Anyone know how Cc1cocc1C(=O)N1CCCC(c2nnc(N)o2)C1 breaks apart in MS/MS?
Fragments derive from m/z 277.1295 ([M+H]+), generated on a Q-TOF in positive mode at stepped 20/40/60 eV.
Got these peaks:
Peak m/z, height
109.0288, 999
112.0761, 21
152.0825, 101
192.1022, 24
195.0884, 72
205.0980, 45
234.1245, 85
277.1303, 374
